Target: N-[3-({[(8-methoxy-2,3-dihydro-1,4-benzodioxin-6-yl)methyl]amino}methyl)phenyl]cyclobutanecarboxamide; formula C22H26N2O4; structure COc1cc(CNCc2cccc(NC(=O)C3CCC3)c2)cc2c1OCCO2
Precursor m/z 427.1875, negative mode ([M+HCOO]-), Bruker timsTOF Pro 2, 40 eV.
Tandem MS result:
+++ above 30% of base peak: 381.1811. ++ 5-30%: 201.1033, 203.1180, 299.1391, 353.1506. + below 5%: 175.0862, 310.0952, 338.1276, 366.1624.
CCS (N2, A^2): 284.8
